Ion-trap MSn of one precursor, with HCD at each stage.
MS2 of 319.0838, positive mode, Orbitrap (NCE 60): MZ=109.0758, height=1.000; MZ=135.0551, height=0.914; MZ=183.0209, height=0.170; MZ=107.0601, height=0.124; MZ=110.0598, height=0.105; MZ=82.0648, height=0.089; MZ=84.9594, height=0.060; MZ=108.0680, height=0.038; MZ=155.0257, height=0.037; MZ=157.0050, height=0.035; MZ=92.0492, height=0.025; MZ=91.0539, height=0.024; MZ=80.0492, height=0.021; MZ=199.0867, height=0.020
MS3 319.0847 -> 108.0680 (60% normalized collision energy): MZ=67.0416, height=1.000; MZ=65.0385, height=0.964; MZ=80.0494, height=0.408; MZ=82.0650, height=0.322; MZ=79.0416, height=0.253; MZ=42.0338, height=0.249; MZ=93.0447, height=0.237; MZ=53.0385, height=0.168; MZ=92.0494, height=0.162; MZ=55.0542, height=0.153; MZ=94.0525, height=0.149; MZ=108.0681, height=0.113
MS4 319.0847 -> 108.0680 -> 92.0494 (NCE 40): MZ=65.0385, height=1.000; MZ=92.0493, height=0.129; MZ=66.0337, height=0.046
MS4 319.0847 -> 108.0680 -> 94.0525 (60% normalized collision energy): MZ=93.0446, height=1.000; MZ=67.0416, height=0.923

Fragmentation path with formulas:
C16H16ClN2O3+ -(C10H8ClO3)-> C6H8N2+ -(H2N)-> C6H6N+
C16H16ClN2O3+ -(C10H8ClO3)-> C6H8N2+ -(CH2)-> C5H6N2+
1. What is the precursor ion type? [M+H]+
2. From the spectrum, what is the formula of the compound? C16H15ClN2O3
3. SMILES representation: Cc1ccncc1NC(=O)Cc1cc(Cl)c2c(c1)OCCO2
